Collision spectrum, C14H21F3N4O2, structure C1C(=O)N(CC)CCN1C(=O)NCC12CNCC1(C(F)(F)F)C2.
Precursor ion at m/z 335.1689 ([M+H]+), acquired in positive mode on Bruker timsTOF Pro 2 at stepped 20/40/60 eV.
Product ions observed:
{129.1027, 100} C6H13N2O+ | {335.1693, 66} C14H22F3N4O2+ | {164.0686, 44} C7H9F3N+ | {127.0870, 41} C6H11N2O+ | {207.0745, 16} C8H10F3N2O+ | {101.1080, 12} C5H13N2+ | {100.0762, 10} C5H10NO+ | {144.0624, 9} C7H8F2N+ | {94.0654, 8} C6H8N+ | {99.0922, 4} C5H11N2+ | {72.0813, 4} C4H10N+ | {97.0450, 3} | {162.0528, 3} C7H7F3N+ | {95.0730, 3} | {172.1084, 3} C7H14N3O2+ | {124.0560, 2} C7H7FN+
Ion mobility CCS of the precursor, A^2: 166.2
